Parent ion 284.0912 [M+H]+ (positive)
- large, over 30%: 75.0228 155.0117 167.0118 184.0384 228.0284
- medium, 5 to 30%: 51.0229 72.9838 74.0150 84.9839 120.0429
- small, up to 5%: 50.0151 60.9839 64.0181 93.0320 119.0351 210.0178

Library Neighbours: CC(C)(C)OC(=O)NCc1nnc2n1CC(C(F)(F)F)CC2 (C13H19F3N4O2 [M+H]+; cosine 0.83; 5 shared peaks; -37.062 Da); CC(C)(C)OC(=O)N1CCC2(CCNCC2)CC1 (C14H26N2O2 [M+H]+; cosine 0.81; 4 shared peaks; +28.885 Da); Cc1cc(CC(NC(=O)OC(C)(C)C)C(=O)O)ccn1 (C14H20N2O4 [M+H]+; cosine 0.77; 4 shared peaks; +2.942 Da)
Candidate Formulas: C11H14ClN5O2 (+1.1 ppm), C11H22ClNOS2 (+2.8 ppm), C9H10FN7O3 (+3.6 ppm); 18 CHNOPSFCl formulas within 5 ppm
Formula: C11H14ClN5O2
Fragments: 228.0284 C7H7ClN5O2+; 184.0384 C6H7ClN5+; 167.0118 C6H4ClN4+; 155.0117 C5H4ClN4+; 120.0429 C5H4N4+
Neutral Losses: C4H8 (butene) to 228.0284; C5H8O2 (a Boc group, as isobutene + CO2) to 184.0384
Smiles: CC(C)(C)OC(=O)NCc1nnc2ccc(Cl)nn12
Instrument: Orbitrap ID-X, MSn scans merged into one pseudo-MS2
Collision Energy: NCE 15/20/40/60 merged
